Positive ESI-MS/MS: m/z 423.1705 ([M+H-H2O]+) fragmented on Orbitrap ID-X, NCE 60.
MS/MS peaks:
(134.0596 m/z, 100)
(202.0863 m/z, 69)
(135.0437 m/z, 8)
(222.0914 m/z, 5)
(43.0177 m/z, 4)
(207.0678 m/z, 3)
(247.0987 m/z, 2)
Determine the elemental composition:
C27H24N2O4
Candidate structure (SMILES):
COc1ccc(-c2nc(CN3C(=O)C(O)(c4ccc(C)cc4)c4ccccc43)c(C)o2)cc1
